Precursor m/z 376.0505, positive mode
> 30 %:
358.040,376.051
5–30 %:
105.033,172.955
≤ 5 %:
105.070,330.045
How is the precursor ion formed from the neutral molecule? [M+H]+. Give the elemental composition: C19H15Cl2NO3. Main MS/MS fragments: 358.040 C19H14Cl2NO2+, 330.045 C18H14Cl2NO+. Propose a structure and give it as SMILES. O=C(O)CCCc1nc(-c2ccc(Cl)c(Cl)c2)c(-c2ccccc2)o1. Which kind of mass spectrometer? Orbitrap ID-X. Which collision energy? NCE 20.
